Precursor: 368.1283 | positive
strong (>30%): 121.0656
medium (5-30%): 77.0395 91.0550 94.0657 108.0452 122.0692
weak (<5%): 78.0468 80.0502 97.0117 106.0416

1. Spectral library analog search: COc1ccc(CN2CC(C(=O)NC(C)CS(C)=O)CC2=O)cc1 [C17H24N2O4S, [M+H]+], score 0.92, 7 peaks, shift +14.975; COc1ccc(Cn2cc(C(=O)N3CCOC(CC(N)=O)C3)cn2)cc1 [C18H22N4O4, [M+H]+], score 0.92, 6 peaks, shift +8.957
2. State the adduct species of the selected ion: [M+H]+
3. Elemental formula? C16H21N3O5S
4. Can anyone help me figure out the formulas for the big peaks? 121.0656 C8H9O+, 108.0452 C6H6NO+, 94.0657 C6H8N+, 91.0550 C7H7+, 77.0395 C6H5+
5. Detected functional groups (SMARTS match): amide; sulfone; methoxy; urea; benzene ring
6. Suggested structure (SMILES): COc1ccc(CNC(=O)N2CC3(C2)C(C(N)=O)CCS3(=O)=O)cc1
7. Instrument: Bruker timsTOF Pro 2
8. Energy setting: 60 eV
9. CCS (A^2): 187.0
